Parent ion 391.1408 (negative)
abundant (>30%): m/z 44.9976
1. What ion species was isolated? [M+HCOO]-
2. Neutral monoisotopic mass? 346.1430
3. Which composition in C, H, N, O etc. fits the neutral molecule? C20H18N4O2
4. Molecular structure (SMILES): Cn1cc(CC(=O)NCc2nc(-c3ccccc3)no2)c2ccccc21
5. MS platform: Orbitrap ID-X
6. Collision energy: NCE 60
